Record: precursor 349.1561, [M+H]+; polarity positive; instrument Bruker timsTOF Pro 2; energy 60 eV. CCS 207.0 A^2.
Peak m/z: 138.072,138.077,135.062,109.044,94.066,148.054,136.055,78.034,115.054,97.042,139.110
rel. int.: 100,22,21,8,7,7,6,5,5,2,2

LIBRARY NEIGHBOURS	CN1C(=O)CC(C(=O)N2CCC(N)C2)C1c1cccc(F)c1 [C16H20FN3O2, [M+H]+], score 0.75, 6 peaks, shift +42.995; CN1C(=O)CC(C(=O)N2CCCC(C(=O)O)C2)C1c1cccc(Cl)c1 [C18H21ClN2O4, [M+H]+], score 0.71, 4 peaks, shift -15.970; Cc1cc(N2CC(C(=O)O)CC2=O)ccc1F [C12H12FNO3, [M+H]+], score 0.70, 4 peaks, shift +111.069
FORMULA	C18H21FN2O4
SMILES	CN1C(=O)CC(C(=O)N2CCC(C(=O)O)CC2)C1c1ccc(F)cc1
